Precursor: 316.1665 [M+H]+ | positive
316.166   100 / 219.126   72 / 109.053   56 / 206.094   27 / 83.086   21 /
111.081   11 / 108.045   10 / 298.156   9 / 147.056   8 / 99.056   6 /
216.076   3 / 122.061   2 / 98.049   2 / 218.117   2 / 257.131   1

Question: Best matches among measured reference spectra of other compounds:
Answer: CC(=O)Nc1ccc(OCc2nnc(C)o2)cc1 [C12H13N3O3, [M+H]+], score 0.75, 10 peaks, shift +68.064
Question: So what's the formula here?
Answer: C17H21N3O3
Question: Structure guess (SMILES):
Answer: C(=O)(Nc1ccc(OCc2nnc(C)o2)cc1)C1CCCCC1
Question: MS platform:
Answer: Bruker timsTOF Pro 2
Question: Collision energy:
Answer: 20 eV
Question: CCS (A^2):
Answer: 180.2
